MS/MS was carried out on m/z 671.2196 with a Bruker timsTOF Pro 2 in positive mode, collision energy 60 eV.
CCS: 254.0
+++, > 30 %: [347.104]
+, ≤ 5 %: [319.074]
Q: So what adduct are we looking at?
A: [2M+Na]+
Q: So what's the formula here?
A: C15H20N2O4S
Q: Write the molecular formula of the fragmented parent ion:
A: C30H40N4NaO8S2+
